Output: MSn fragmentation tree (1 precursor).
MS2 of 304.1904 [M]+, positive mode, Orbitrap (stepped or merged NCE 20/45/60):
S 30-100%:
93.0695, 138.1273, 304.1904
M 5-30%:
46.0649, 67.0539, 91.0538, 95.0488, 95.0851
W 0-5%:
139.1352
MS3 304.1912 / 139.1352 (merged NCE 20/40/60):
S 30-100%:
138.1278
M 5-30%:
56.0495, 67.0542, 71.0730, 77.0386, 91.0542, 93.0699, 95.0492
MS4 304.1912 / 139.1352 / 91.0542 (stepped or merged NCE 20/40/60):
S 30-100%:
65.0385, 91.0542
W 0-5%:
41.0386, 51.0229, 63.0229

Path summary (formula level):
C18H26NO3+, minus C9H9O3 gives C9H17N+, minus C2H10N gives C7H7+
Formula	C18H26NO3+
Class	Alkaloids and derivatives > Tropane alkaloids
Smiles	C[N+]1(C)C2CCC1CC(OC(=O)C(CO)c1ccccc1)C2
Name	Methylatropine
